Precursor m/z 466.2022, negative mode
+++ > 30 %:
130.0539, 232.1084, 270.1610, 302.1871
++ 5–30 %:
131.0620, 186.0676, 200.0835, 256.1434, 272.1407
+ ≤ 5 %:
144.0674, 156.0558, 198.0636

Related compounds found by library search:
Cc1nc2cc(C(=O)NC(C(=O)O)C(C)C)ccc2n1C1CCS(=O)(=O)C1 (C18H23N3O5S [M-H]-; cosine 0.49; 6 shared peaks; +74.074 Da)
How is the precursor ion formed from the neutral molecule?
[M+HCOO]-
Enter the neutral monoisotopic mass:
421.2035
Formula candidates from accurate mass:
C16H34F2NO7P (-0.2 ppm), C21H31N3O4S (+1.1 ppm), C14H28F5N7S (-1.7 ppm), C27H26F3N (+5.4 ppm), C16H35ClF2N3O3P (-7.8 ppm); 100 CHNOPSFCl formulas within 10 ppm
Suggest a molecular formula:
C21H31N3O4S
Assigned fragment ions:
302.1871 C17H24N3O2-; 270.1610 C16H20N3O-; 232.1084 C12H14N3O2-
Predicted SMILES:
CCC(CC)N(CCOC)C(=O)c1ccc2c(c1)nc(C)n2C1CCS(=O)(=O)C1
MS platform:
Bruker timsTOF Pro 2
Collision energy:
60 eV
Collision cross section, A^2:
219.4
